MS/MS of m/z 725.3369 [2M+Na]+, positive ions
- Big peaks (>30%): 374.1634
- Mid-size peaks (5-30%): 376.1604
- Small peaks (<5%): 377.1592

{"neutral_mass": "351.1729", "formula": "C16H25N5O2S", "instrument": "Bruker timsTOF Pro 2", "collision_energy": "40 eV", "ccs": "268.4"}
